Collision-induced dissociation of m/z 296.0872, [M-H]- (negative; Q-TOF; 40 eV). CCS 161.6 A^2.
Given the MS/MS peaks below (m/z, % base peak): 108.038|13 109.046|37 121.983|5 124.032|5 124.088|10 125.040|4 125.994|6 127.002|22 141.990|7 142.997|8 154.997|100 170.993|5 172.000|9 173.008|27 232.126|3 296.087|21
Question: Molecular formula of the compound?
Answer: C13H16FN3O2S
Question: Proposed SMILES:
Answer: Cc1cc(F)ccc1S(=O)(=O)Nc1c(C)c(C)nn1C
Question: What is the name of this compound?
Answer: 4-fluoro-2-methyl-N-(1,3,4-trimethyl-1H-pyrazol-5-yl)benzene-1-sulfonamide
